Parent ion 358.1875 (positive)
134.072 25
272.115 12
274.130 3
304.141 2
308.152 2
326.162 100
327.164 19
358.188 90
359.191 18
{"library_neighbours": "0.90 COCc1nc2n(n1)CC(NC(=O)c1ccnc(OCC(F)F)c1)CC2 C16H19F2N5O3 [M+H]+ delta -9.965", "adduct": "[M+H]+", "formula": "C18H23N5O3", "fragments": "326.162 C17H20N5O2+, 272.115 C13H14N5O2+, 134.072 C7H8N3+", "smiles": "COCc1nc2n(n1)CC(NC(=O)c1ccnc(OC3CCC3)c1)CC2", "instrument": "Bruker timsTOF Pro 2", "collision_energy": "20 eV", "ccs": "197.4"}
